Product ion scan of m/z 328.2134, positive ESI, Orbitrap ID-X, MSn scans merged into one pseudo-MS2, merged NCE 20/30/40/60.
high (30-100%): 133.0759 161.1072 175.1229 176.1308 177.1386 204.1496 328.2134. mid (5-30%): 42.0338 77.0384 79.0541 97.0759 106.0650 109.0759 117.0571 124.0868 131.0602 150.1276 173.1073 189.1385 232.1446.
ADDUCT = [M+H]+
FORMULA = C18H25N5O
PRECURSOR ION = C18H26N5O+
NAME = N'-[4-(diethylamino)benzylidene]-2-(3,5-dimethyl-1H-pyrazol-1-yl)acetohydrazide
SMILES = c1(C=NNC(=O)Cn2nc(C)cc2C)ccc(N(CC)CC)cc1
